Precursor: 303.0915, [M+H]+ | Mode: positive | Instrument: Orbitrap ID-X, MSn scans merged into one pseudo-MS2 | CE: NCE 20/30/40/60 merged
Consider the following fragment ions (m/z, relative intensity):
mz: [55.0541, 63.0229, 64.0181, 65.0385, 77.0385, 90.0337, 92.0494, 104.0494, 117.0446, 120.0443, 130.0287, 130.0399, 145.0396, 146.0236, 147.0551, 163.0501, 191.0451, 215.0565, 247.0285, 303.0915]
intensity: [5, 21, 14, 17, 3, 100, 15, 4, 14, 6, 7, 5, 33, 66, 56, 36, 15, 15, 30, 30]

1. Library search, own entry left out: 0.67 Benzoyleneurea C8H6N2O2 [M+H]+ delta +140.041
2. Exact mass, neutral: 302.0837
3. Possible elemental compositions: C10H17ClF2N2O4 (-0.9 ppm), C8H13F3N4O5 (+1.4 ppm), C14H14N4O2S (+1.6 ppm), C9H9F3N8O (-3.0 ppm), C12H16FN2O4P (+3.5 ppm); 25 CHNOPSFCl formulas within 5 ppm
4. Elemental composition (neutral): C14H14N4O2S
5. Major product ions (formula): 247.0285 C10H7N4O2S+, 215.0565 C10H7N4O2+, 55.0541 C4H7+
6. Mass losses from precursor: C4H8 (butene) to 247.0285
7. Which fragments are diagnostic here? 77.0385 = phenyl
8. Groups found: thioether; benzene ring; pyrimidine
9. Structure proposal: CCCCSc1nc(=O)c2nc3ccccc3c(=O)n2[nH]1
